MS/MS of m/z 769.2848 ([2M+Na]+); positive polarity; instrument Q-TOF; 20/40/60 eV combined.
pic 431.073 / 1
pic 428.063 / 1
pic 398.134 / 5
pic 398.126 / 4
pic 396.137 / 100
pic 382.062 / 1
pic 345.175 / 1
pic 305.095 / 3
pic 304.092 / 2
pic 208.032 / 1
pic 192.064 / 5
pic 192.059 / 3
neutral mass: 373.1460
formula: C19H23N3O3S
groups: amide, lactam, alcohol, benzene ring, thiazole
name: N-(5-benzyl-4-methyl-1,3-thiazol-2-yl)-2-(3-hydroxy-2-oxoazepan-1-yl)acetamide
smiles: Cc1nc(NC(=O)CN2CCCCC(O)C2=O)sc1Cc1ccccc1
